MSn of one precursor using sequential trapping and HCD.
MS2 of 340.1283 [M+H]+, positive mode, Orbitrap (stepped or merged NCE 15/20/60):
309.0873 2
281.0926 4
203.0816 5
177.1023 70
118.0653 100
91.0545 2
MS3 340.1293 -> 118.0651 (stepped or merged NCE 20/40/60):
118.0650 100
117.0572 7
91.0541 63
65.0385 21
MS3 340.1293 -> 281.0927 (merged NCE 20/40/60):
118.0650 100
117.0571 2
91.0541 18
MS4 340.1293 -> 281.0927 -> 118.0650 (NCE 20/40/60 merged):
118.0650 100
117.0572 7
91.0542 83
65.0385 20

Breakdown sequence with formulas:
C18H18N3O4+ -(C10H10N2O4)-> C8H8N+
C18H18N3O4+ -(C2H5NO)-> C16H13N2O3+ -(C8H5NO3)-> C8H8N+
{"formula": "C18H17N3O4", "smiles": "CNC(=O)C1Cc2ccccc2N1C(=O)Nc1ccc2c(c1)OCO2"}
